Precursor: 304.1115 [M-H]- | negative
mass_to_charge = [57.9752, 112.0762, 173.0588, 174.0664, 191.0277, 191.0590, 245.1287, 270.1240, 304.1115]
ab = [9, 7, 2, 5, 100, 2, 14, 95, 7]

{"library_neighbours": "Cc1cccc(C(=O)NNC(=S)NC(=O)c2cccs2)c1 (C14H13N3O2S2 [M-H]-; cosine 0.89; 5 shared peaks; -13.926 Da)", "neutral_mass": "305.1198", "candidate_formulas": "C8H22ClFN5O2P (+1.3 ppm), C13H21FNO4P (-1.5 ppm), C15H19N3O2S (-3.3 ppm); 20 CHNOPSFCl formulas within 5 ppm", "formula": "C15H19N3O2S", "fragments": "191.0277 C9H7N2OS-; 112.0762 C6H10NO-; 57.9752 CNS-", "smiles": "c1cc(NC(=S)NC(=O)C2CCCC2)ccc1NC(C)=O", "instrument": "Orbitrap ID-X", "collision_energy": "NCE 20"}
